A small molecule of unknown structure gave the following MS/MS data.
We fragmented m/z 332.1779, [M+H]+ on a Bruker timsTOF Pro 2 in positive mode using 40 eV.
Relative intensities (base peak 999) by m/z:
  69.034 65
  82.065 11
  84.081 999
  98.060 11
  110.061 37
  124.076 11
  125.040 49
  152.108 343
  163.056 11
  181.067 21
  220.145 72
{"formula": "C18H22FN3O2", "smiles": "O=C(CCCOc1ccc(F)cc1)N1CCCC(n2cccn2)C1"}
